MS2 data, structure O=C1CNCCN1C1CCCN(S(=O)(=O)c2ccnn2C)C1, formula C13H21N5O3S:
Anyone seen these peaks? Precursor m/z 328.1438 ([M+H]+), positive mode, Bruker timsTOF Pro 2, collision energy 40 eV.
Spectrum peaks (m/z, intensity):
mz <- c(145.007, 228.081, 174.034, 97.040, 271.123, 154.135, 111.092, 328.145, 300.150, 82.066, 97.077, 123.092, 257.107, 164.119)
intensity <- c(100, 72, 31, 9, 7, 7, 6, 6, 6, 4, 3, 3, 3, 3)
CCS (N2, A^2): 169.8
